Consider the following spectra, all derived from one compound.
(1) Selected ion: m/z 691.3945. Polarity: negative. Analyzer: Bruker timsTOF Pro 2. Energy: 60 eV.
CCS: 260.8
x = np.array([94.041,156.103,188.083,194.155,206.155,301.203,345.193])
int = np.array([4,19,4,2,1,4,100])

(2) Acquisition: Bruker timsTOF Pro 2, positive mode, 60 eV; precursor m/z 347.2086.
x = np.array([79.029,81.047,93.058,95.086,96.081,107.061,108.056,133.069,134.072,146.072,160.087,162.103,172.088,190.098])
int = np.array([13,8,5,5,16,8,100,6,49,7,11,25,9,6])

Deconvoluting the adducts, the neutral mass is 346.2009 from 691.3945 as [2M-H]-, 346.2013 from 347.2086 as [M+H]+.
{"formula": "C18H26N4O3", "fragments": "from the [2M-H]- precursor, 345.193 C18H25N4O3-, 301.203 C17H25N4O-, 188.083 C10H10N3O-, 156.103 C8H14NO2-, 94.041 C4H4N3-", "name": "3-{1-[1-(pyrazin-2-yl)piperidine-4-carbonyl]piperidin-3-yl}propanoic acid", "smiles": "O=C(O)CCC1CCCN(C(=O)C2CCN(c3cnccn3)CC2)C1"}
